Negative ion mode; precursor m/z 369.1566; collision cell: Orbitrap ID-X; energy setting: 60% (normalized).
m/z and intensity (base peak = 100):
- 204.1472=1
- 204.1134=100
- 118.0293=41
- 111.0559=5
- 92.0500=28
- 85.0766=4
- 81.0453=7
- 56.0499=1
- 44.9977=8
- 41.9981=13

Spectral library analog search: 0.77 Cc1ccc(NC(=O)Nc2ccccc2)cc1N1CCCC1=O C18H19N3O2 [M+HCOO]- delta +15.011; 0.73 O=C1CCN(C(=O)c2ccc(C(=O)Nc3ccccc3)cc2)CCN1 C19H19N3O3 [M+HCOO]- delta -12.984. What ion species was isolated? [M+HCOO]-. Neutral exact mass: 324.1586. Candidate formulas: C10H21F5N4O2 (-0.2 ppm), C18H20N4O2 (-0.7 ppm), C13H23F3N4S (-3.6 ppm); 18 CHNOPSFCl formulas within 5 ppm. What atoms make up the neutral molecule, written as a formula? C18H20N4O2. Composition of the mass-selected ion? C19H21N4O4-. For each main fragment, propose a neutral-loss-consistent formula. 204.1134 C11H14N3O-, 118.0293 C7H4NO-, 111.0559 C5H7N2O-, 92.0500 C6H6N-, 85.0766 C4H9N2-, 81.0453 C4H5N2-, 41.9981 CNO-. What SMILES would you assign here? O=C(Nc1ccccc1)N1CCN(C(=O)Nc2ccccc2)CC1. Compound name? 1,4-Piperazinedicarboxanilide.
